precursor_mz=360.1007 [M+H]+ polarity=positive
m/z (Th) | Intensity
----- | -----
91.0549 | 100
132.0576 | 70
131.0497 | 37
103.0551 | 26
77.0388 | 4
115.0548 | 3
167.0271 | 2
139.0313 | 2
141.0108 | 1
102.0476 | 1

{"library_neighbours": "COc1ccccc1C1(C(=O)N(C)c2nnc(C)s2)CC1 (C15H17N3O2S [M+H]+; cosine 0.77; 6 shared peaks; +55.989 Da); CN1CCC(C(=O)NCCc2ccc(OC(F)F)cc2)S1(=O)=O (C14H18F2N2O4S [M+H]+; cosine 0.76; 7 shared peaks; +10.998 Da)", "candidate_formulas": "C20H13F4NO (+0.3 ppm), C18H18FN3S2 (+2.2 ppm), C19H18ClNO4 (+2.8 ppm), C12H12F3N7O3 (-5.4 ppm); 107 CHNOPSFCl formulas within 10 ppm", "formula": "C19H18ClNO4", "precursor_ion": "C19H19ClNO4+", "fragments": "131.0497 C9H7O+; 103.0551 C8H7+; 91.0549 C7H7+", "groups": "carboxylic acid, amide, benzene ring, aryl chloride", "smiles": "O=C(O)CN(Cc1ccccc1)C(=O)C1COc2ccc(Cl)cc2C1", "instrument": "Bruker timsTOF Pro 2", "collision_energy": "60 eV", "ccs": "184.0"}
